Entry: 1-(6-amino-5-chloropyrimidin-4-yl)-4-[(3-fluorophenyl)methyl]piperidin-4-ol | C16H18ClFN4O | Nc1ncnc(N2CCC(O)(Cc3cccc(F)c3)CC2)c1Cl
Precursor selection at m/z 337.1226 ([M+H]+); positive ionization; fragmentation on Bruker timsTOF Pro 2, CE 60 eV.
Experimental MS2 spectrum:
MAJOR (over 30%): 157.0282, 211.0750 | MODERATE (5 to 30%): 95.0483, 109.0452, 129.0095, 130.0171, 143.0249, 149.0829, 171.0438, 175.0988, 193.1091, 227.0694
